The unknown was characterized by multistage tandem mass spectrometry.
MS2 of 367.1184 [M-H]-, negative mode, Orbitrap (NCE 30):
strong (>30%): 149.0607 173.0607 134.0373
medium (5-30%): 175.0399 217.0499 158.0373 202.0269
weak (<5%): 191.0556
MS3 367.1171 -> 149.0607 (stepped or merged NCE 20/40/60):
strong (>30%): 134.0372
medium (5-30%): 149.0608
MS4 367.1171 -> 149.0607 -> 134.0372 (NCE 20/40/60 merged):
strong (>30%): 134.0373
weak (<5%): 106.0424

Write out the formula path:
C21H19O6- -(C12H10O4)-> C9H9O2- -(CH3)-> C8H6O2-
Based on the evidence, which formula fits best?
C21H20O6
Chemical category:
Phenylpropanoids and polyketides > Diarylheptanoids > Linear diarylheptanoids
Canonical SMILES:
COc1cc(C=CC(=O)C=C(O)C=Cc2ccc(O)c(OC)c2)ccc1O
Can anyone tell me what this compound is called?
(1E,4Z,6E)-5-hydroxy-1,7-bis(4-hydroxy-3-methoxyphenyl)hepta-1,4,6-trien-3-one
What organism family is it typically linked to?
Zingiberaceae
